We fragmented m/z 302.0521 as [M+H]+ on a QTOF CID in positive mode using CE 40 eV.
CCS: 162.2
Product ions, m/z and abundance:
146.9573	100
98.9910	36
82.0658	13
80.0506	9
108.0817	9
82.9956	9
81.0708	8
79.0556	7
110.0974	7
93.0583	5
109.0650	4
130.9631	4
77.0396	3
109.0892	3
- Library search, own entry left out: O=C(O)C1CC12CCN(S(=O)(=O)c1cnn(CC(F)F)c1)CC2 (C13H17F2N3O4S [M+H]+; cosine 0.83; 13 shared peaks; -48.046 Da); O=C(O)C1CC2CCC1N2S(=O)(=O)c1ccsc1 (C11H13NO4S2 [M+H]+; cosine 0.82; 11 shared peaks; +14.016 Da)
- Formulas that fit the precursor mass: C12H15NO4S2 (+1.9 ppm), C9H11ClF3N3O3 (+2.4 ppm), C7H8ClF4N7 (-5.8 ppm); 52 CHNOPSFCl formulas within 10 ppm
- Which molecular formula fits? C12H15NO4S2
- Assigned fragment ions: 146.9573 C4H3O2S2+; 110.0974 C7H12N+; 108.0817 C7H10N+; 82.9956 C4H3S+; 82.0658 C5H8N+; 81.0708 C6H9+; 80.0506 C5H6N+; 79.0556 C6H7+
- Candidate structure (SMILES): O=C(O)C1CC12CCN(S(=O)(=O)c1cccs1)CC2
- Substance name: 6-(thiophene-2-sulfonyl)-6-azaspiro[2.5]octane-1-carboxylic acid
